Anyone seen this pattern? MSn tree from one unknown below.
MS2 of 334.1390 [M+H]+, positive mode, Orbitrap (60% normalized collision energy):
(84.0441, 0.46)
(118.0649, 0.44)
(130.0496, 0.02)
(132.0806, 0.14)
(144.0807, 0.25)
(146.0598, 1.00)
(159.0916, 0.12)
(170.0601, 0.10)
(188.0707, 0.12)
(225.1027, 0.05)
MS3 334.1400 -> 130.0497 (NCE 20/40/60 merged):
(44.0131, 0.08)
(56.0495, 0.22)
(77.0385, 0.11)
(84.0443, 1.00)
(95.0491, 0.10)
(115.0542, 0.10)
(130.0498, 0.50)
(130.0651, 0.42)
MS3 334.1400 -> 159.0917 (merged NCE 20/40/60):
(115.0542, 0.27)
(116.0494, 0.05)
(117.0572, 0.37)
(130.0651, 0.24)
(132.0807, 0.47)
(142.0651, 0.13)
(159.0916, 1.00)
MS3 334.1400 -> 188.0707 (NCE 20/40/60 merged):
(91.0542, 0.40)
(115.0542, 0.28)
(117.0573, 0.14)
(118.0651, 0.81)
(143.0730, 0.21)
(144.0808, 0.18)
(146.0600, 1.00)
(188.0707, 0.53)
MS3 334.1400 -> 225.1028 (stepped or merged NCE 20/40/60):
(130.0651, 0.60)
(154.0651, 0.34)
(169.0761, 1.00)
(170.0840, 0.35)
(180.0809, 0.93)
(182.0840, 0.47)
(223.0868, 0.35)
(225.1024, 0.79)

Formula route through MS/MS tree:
C16H20N3O5+ -(C11H12N2O2)-> C5H8NO3+
C16H20N3O5+ -(C6H9NO5)-> C10H11N2+
C16H20N3O5+ -(C5H10N2O3)-> C11H10NO2+
C16H20N3O5+ -(C2H7NO4)-> C14H13N2O+
Q: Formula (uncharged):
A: C16H19N3O5
Q: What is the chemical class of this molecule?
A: Amino acids, peptides, and analogues
Q: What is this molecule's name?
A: Bestim
Q: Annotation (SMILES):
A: NC(CCC(=O)NC(Cc1c[nH]c2ccccc12)C(=O)O)C(=O)O
